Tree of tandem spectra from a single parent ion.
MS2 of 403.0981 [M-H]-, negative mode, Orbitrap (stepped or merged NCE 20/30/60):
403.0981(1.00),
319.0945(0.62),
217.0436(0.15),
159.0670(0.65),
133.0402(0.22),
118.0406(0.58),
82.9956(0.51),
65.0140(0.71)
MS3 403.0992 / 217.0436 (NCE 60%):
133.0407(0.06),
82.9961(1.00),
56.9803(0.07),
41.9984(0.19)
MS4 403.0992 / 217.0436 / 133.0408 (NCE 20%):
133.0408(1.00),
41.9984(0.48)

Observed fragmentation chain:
C20H15N6O2S-, minus C9H6N4O gives C11H9N2OS-, minus C4H4S gives C7H5N2O-
Question: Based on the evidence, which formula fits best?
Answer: C20H16N6O2S
Question: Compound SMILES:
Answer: Nc1c(C(=O)Nc2cccc(NC(=O)c3cccs3)c2)cnn1-c1ccccn1
